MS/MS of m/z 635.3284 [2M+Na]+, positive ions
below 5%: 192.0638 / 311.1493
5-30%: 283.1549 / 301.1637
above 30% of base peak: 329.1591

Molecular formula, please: C15H22N4O3. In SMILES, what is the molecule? Cc1nccnc1CCNC(=O)CN1CCCCC(O)C1=O. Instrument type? Bruker timsTOF Pro 2. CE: 60 eV. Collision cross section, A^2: 239.9.
